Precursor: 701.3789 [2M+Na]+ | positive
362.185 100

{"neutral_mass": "339.1947", "formula": "C20H25N3O2", "instrument": "Bruker timsTOF Pro 2", "collision_energy": "stepped 20/40/60 eV", "ccs": "268.5"}
